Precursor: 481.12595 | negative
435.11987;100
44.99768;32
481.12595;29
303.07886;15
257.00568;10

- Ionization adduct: [M+HCOO]-
- Neutral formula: C22H25ClO7
- What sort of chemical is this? Benzene and substituted derivatives / Diphenylmethanes
- Title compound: Ertugliflozin
- Write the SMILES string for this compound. OCC12COC(c3ccc(Cl)c(Cc4ccc(OCC)cc4)c3)(O1)C(O)C(O)C2O
- Instrument: Orbitrap ID-X
- Energy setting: 15% (normalized)
